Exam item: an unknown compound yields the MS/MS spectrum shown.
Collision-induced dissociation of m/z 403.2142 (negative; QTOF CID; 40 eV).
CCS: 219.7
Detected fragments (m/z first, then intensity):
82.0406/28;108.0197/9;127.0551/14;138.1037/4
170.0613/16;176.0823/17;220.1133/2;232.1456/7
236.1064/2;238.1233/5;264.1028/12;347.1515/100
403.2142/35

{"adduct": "[M-H]-", "formula": "C24H28N4O2", "smiles": "c1cccc2c(C(=O)N3CCC(C(=O)Nc4ccn(C(C)(C)C)n4)CC3)cccc12", "name": "N-(1-tert-butyl-1H-pyrazol-3-yl)-1-(naphthalene-1-carbonyl)piperidine-4-carboxamide"}
